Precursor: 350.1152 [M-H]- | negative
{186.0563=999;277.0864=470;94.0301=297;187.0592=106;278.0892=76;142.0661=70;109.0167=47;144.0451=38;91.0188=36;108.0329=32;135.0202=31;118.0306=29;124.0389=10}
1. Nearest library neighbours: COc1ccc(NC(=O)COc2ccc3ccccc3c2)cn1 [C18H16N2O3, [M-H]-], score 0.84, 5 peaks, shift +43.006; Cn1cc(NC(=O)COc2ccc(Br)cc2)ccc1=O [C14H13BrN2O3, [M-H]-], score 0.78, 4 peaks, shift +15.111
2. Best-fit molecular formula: C19H17N3O4
3. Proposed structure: COc1ccc(NC(=O)COc2cccc(Oc3ccccn3)c2)cn1
4. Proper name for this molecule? N-(6-methoxypyridin-3-yl)-2-[3-(pyridin-2-yloxy)phenoxy]acetamide
5. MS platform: Bruker timsTOF Pro 2
6. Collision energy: 40 eV
7. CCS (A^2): 179.3
